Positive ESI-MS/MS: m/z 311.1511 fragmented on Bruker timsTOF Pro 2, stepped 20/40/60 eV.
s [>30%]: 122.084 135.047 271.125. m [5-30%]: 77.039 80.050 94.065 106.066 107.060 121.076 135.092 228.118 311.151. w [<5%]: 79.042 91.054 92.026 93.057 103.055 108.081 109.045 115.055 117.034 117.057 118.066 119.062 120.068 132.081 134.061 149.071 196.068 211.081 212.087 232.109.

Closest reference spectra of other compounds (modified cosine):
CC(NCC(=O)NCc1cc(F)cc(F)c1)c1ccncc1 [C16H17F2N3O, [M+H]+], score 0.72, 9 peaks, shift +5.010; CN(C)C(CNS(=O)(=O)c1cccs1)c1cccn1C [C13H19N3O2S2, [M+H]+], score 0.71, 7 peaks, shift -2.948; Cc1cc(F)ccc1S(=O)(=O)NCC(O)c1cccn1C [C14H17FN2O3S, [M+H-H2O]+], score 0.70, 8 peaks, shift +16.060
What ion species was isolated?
[M+H]+
Candidate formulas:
C17H18N4O2 (+2.7 ppm), C13H24ClFN2O3 (-6.9 ppm), C15H28Cl2O2 (-9.1 ppm); 32 CHNOPSFCl formulas within 10 ppm
Q: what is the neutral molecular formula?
C17H18N4O2
Substructures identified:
methoxy, secondary amine, benzene ring, pyridine
Annotation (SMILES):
COc1ccc(-c2nc(CNC(C)c3ccncc3)no2)cc1
